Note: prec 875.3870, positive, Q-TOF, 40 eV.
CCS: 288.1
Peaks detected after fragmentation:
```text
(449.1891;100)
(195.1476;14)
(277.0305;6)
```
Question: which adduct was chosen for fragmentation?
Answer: [2M+Na]+
Question: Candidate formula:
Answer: C19H25F3N6O2
